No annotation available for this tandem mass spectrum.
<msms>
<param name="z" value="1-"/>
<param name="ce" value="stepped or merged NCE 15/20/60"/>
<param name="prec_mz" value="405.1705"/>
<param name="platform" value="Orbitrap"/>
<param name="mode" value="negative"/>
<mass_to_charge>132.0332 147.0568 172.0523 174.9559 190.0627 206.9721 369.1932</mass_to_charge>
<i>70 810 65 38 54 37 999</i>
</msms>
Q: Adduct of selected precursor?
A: [M+Cl]-
Q: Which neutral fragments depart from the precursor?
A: ClH (hydrogen chloride) to 369.1932
Q: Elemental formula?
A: C20H26N4O3
Q: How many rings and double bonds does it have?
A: 10
Q: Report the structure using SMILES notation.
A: Cn1c(=O)[nH]c2ccc(C(=O)NC3CCN(C(=O)C4CCCCC4)C3)cc21
